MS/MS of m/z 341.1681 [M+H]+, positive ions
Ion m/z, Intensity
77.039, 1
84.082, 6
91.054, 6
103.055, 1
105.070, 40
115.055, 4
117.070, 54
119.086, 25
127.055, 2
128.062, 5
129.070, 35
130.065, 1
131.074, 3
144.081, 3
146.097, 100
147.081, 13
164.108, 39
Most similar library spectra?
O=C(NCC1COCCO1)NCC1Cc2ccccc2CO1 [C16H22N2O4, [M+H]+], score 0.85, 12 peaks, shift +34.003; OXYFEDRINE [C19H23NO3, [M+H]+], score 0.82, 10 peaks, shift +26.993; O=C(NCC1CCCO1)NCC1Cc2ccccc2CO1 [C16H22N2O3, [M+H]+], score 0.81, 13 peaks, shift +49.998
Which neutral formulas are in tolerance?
C12H26ClFN6S (-1.2 ppm), C17H22F2N2O3 (+2.9 ppm), C10H25N6O5P (-4.6 ppm), C19H29ClOS (-5.7 ppm), C14H26F2N2O3S (-7.0 ppm); 45 CHNOPSFCl formulas within 10 ppm
What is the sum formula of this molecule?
C17H22F2N2O3
Assign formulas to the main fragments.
147.081 C10H11O+, 146.097 C10H12N+, 129.070 C10H9+, 119.086 C9H11+, 117.070 C9H9+, 105.070 C8H9+, 91.054 C7H7+, 84.082 C5H10N+
List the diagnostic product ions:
91.054 = benzyl/tropylium
List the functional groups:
urea, benzene ring
SMILES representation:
O=C(NCC1Cc2ccccc2CO1)NC1CCC(OC(F)F)C1
Name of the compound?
3-[3-(difluoromethoxy)cyclopentyl]-1-{[(3S)-3,4-dihydro-1H-2-benzopyran-3-yl]methyl}urea
Instrument:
Bruker timsTOF Pro 2
CE:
40 eV
